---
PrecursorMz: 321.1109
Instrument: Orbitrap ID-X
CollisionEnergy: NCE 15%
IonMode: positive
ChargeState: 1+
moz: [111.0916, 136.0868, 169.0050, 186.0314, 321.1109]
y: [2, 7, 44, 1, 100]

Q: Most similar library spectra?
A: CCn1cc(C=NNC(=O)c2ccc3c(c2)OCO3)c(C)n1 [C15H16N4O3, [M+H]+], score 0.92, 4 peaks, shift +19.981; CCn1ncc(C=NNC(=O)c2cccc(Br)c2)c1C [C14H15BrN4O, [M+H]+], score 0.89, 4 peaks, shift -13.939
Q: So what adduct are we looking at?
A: [M+H]+
Q: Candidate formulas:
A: C13H18F6S (+0.9 ppm), C15H17ClN4O2 (-1.2 ppm), C8H14ClFN10O (+3.6 ppm); 36 CHNOPSFCl formulas within 5 ppm
Q: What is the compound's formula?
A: C15H17ClN4O2
Q: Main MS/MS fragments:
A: 169.0050 C8H6ClO2+; 136.0868 C7H10N3+
Q: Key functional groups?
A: amide, methoxy, benzene ring, pyrazole, aryl chloride
Q: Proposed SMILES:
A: CCn1ncc(C=NNC(=O)c2cc(Cl)ccc2OC)c1C
